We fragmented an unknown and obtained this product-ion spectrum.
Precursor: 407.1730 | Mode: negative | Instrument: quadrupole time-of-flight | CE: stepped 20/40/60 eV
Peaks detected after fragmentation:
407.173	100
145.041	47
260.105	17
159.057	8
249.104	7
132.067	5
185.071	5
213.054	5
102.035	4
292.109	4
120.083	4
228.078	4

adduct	[M-H]-
formula	C22H24N4O4
name	N-(2,3-dimethylphenyl)-2-[N-(2-methoxyethyl)-1-(4-oxo-3,4-dihydrophthalazin-1-yl)formamido]acetamide
smiles	COCCN(CC(=O)Nc1cccc(C)c1C)C(=O)c1n[nH]c(=O)c2ccccc12
